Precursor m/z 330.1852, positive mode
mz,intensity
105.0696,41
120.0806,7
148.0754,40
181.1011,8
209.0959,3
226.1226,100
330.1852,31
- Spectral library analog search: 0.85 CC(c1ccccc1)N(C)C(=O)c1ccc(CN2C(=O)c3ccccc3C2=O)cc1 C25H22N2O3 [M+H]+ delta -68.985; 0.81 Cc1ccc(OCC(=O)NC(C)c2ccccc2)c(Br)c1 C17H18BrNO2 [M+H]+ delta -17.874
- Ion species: [M+H]+
- Exact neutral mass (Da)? 329.1780
- Anyone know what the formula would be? C23H23NO
- Peak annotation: 226.1226 C15H16NO+; 181.1011 C14H13+; 148.0754 C9H10NO+; 120.0806 C8H10N+; 105.0696 C8H9+
- Best-matching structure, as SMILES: CC(NC(=O)C(C)(c1ccccc1)c1ccccc1)c1ccccc1
- MS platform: Orbitrap ID-X
- Collision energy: 20% (normalized)
